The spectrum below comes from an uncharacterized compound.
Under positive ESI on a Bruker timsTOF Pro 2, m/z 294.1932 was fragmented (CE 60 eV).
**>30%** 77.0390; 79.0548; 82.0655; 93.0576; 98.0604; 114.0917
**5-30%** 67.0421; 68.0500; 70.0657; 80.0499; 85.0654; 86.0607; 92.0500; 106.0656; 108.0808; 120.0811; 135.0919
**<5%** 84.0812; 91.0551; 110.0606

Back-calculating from [M+H]+, 294.1932 - 1.0073 yields a neutral mass of 293.1859 Da.
With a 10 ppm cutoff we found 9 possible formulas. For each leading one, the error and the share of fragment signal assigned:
C11H24FN5O3 -1.3 ppm, 65%
C14H23N5O2 +2.6 ppm, 100%
C12H28N3O3P -3.1 ppm, 64%
C11H27N5O2S -8.9 ppm, 57%
Fragment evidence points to C14H23N5O2; deviation +2.6 ppm, 6 rings plus double bonds.
Subformula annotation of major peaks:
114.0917 C6H12NO+, loss of C8H12N4O
98.0604 C5H8NO+, loss of C9H16N4O
93.0576 C6H7N+, loss of C8H17N4O2
82.0655 C5H8N+, loss of C9H16N4O2
77.0390 C6H5+, loss of C8H19N5O2
Substructure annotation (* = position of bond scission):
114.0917 *N1CCCC1(*)COC
Formula C14H23N5O2 - structure COCC1(C(N)=O)CCCN1Cc1cn(CC2CC2)nn1.
